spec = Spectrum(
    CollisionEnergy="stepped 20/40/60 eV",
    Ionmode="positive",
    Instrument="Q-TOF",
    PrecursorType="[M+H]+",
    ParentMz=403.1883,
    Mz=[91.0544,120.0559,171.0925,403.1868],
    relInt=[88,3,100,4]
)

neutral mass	402.1804
candidate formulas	C22H22N6O2 (+1.5 ppm), C15H32Cl2N4O4 (+2.4 ppm), C16H26F4N2O5 (+8.1 ppm), C14H30N2O11 (-9.8 ppm); 115 CHNOPSFCl formulas within 10 ppm
formula	C22H22N6O2
smiles	CN(Cc1cnn(Cc2ccccc2)c1)C(=O)CCc1nc(-c2ccccn2)no1
